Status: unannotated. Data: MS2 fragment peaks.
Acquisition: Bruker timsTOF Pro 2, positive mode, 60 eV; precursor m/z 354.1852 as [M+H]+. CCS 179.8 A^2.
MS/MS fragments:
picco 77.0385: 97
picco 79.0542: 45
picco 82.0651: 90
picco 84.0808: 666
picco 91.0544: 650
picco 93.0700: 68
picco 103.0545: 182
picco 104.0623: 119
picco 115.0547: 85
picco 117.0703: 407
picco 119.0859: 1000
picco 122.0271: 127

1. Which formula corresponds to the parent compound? C17H27N3O3S
2. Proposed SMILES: CCS(=O)(=O)N1CCC(NC(=O)NC(C)c2ccccc2C)CC1
